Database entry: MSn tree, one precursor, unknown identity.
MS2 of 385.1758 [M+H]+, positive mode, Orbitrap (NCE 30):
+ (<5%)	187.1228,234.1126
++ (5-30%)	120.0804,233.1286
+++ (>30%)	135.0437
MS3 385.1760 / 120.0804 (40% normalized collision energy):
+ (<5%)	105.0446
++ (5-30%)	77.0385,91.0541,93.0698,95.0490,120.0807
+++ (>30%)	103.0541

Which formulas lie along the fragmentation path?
C21H25N2O5+, minus C13H15NO5 gives C8H10N+
Q: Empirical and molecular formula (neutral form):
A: C21H24N2O5
Q: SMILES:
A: COc1ccc(C(=O)NCCCC(=O)NC(Cc2ccccc2)C(=O)O)cc1
